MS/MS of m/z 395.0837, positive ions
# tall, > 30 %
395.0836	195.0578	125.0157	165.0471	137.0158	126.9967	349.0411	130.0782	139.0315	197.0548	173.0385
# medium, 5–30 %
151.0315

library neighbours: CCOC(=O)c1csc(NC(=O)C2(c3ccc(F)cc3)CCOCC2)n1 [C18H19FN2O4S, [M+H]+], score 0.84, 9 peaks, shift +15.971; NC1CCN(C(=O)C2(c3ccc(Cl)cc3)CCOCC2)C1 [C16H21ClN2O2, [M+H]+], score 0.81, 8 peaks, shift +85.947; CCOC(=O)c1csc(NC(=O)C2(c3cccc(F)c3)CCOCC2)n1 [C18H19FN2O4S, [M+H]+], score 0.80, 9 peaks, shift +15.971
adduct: [M+H]+
neutral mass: 394.0754
candidate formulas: C13H14ClF3N6O3 (-1.0 ppm), C18H19ClN2O4S (+2.6 ppm), C15H14F4N2O6 (-6.0 ppm), C15H21Cl2FN4OS (-8.4 ppm); 209 CHNOPSFCl formulas within 10 ppm
formula: C18H19ClN2O4S
fragments: 349.0411 C16H14ClN2O3S+; 195.0578 C11H12ClO+; 165.0471 C10H10Cl+; 139.0315 C8H8Cl+; 137.0158 C8H6Cl+; 130.0782 C10H10+; 126.9967 C4H3N2OS+; 125.0157 C7H6Cl+
rdbe: 10
smiles: c1(NC(=O)C2(c3ccc(Cl)cc3)CCOCC2)nc(C(=O)OCC)cs1
instrument: Bruker timsTOF Pro 2
collision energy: 20/40/60 eV combined
ccs: 195.9
